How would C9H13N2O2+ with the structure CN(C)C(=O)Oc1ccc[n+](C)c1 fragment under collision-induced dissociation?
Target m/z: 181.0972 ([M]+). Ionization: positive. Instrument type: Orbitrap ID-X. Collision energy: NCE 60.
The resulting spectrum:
strong (>30%): 72.044
medium (5-30%): 81.057 109.052
weak (<5%): 56.013 124.075
